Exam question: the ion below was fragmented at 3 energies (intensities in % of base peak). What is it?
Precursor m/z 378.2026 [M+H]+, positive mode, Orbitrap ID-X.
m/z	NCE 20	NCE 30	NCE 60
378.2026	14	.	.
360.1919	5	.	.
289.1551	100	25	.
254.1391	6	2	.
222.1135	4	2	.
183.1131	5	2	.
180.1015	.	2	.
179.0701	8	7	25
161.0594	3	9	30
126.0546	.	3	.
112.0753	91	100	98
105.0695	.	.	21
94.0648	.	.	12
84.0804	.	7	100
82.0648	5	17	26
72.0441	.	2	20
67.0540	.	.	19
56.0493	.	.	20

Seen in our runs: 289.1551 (C16H21N2O3+) tops the low-energy scan, 84.0804 (C5H10N+) tops the high-energy scan.
FRAGMENTS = 289.1551 C16H21N2O3+, 179.0701 C10H11O3+, 161.0594 C10H9O2+, 112.0753 C6H10NO+, 105.0695 C8H9+, 94.0648 C6H8N+, 84.0804 C5H10N+, 82.0648 C5H8N+
FORMULA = C19H27N3O5
SMILES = COc1cc(C(=O)O)ccc1CCNC(=O)C1CCN(C(=O)N(C)C)CC1
